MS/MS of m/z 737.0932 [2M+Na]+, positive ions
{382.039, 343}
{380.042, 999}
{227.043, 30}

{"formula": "C17H12ClN3O4", "instrument": "Bruker timsTOF Pro 2", "collision_energy": "20/40/60 eV combined", "ccs": "264.6"}
